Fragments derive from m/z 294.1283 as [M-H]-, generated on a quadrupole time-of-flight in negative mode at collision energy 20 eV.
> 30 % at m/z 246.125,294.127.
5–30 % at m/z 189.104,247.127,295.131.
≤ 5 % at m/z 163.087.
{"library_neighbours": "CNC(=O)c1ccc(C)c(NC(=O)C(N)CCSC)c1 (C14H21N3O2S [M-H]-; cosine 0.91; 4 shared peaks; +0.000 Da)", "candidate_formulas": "C14H21N3O2S (+0.4 ppm), C22H17N (-1.8 ppm), C13H23ClFNO3 (+1.8 ppm), C9H22ClN7S (+3.3 ppm), C11H22FN3O3S (-3.4 ppm); 24 CHNOPSFCl formulas within 10 ppm", "formula": "C14H21N3O2S", "fragments": "246.125 C13H16N3O2-; 189.104 C11H13N2O-", "groups": "amide; primary amine; thioether; benzene ring", "smiles": "S(C)CCC(N)C(=O)Nc1ccc(C(=O)NC)cc1C", "name": "4-[(2R)-2-amino-4-(methylsulfanyl)butanamido]-N,3-dimethylbenzamide"}
